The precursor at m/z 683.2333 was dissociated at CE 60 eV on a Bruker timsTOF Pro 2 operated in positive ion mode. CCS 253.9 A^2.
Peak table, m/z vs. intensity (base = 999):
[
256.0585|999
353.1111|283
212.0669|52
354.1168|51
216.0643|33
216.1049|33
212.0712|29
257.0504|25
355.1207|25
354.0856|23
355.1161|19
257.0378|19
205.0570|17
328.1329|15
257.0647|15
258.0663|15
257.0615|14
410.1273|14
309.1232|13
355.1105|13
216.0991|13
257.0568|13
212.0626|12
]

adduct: [2M+Na]+
formula: C17H18N2O5
groups: carboxylic acid, amide, methoxy, benzene ring, pyrrolidine
smiles: COc1ccc(-c2nc(C(=O)N3CCCC3C(=O)O)c(C)o2)cc1
name: 1-[2-(4-methoxyphenyl)-5-methyl-1,3-oxazole-4-carbonyl]pyrrolidine-2-carboxylic acid
